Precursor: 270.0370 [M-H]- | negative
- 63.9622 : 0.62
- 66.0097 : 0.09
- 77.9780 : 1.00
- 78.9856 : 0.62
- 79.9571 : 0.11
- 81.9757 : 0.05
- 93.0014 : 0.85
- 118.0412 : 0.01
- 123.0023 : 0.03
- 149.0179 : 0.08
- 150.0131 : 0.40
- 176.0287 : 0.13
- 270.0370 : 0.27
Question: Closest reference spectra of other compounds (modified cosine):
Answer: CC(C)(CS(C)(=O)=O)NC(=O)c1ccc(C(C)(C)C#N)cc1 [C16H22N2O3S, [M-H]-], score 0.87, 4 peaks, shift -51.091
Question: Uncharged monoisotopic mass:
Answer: 271.0449
Question: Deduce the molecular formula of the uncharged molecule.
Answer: C10H13N3O2S2
Question: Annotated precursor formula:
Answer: C10H12N3O2S2-
Question: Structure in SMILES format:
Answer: CC(CS(C)(=O)=O)Nc1ncnc2ccsc12
Question: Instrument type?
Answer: Orbitrap ID-X, MSn scans merged into one pseudo-MS2
Question: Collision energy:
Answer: merged NCE 20/30/40/60
